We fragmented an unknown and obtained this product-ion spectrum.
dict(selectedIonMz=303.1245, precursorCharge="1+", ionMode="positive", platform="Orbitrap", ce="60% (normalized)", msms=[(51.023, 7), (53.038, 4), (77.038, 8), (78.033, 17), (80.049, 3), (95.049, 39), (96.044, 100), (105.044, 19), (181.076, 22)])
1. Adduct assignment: [M+H]+
2. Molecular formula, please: C18H14N4O
3. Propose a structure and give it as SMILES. O=C(NN=C(c1ccccc1)c1ccccn1)c1ccccn1
